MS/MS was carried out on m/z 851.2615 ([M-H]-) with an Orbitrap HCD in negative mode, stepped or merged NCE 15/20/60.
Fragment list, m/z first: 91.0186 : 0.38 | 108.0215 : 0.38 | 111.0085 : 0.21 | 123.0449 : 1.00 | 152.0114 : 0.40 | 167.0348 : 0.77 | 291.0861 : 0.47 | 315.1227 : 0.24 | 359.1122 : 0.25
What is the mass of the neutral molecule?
852.2688
Precursor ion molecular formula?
C39H47O21-
Q: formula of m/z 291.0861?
C15H15O6-
Write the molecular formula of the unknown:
C39H48O21
Write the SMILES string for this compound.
COC(=O)C1=COC(OC2OC(CO)C(O)C(O)C2O)C(=CCOC(=O)c2ccc(OC3OC(CO)C(O)C(O)C3O)c(OC)c2)C1CC(=O)OCCc1ccc(O)cc1
